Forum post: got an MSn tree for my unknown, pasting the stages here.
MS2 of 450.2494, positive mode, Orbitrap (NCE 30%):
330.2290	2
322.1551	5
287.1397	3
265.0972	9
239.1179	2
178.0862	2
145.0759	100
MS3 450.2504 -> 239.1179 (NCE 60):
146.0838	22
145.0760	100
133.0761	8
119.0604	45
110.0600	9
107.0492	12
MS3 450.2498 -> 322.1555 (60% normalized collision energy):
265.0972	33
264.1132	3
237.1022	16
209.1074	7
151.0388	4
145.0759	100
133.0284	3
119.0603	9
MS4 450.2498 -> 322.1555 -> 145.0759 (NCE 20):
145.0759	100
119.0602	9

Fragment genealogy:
C25H32N5O3+ -(C10H17N3O2)-> C15H15N2O+
C25H32N5O3+ -(C6H12N2O)-> C19H20N3O2+ -(C10H11NO2)-> C9H9N2+
{"adduct": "[M+H]+", "formula": "C25H31N5O3", "smiles": "Cc1ccc2nc(COc3ccccc3C(=O)NCCCN3CCCC(C(N)=O)C3)cn2c1"}
